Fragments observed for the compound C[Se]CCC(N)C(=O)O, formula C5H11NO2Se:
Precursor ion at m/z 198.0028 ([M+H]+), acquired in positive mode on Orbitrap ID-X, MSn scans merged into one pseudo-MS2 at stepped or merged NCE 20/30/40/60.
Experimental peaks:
53.0385 ... 9, 56.0493 ... 100, 82.9394 ... 33, 92.9237 ... 10, 93.9315 ... 31, 94.9394 ... 18, 102.0546 ... 24, 108.9549 ... 81, 134.9705 ... 20, 151.9968 ... 49, 180.9758 ... 90
